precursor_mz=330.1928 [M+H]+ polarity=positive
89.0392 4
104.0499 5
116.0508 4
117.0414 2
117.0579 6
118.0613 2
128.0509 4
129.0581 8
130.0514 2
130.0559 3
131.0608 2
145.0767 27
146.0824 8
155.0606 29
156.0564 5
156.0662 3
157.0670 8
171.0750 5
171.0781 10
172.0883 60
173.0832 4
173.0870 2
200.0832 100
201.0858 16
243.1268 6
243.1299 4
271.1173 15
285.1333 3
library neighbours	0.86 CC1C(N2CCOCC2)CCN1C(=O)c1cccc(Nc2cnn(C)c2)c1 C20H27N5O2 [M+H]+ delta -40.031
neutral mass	329.1852
candidate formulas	C9H25ClFN9O (+0.2 ppm), C17H23N5O2 (+1.1 ppm), C14H24FN5O3 (-2.4 ppm), C12H24ClN9 (+3.7 ppm), C12H29FN3O4P (-7.4 ppm); 27 CHNOPSFCl formulas within 10 ppm
formula	C17H23N5O2
precursor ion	C17H24N5O2+
smiles	CCN(C)C(=O)C(C)NC(=O)c1cccc(Nc2cnn(C)c2)c1
instrument	Bruker timsTOF Pro 2
collision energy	stepped 20/40/60 eV
ccs	249.0
